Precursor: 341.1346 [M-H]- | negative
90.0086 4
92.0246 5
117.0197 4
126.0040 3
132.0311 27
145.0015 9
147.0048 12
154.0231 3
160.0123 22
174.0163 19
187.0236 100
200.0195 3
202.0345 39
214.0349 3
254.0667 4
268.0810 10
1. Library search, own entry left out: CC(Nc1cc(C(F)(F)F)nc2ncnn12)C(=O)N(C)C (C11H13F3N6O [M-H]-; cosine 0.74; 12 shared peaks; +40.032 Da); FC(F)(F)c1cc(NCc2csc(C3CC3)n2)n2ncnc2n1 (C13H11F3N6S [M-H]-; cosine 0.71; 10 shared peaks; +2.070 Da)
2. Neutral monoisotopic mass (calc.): 342.1416
3. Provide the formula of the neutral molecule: C14H17F3N6O
4. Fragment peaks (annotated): 268.0810 C11H9F3N5-, 202.0345 C6H3F3N5-, 187.0236 C6H2F3N4-, 132.0311 C5H2N5-, 117.0197 C5HN4-
5. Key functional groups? lactam; pyrimidine; trifluoromethyl
6. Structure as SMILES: CCC1(CC)CNC(=O)C1Nc1cc(C(F)(F)F)nc2ncnn12
7. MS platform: Bruker timsTOF Pro 2
8. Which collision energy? 60 eV
9. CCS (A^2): 177.2
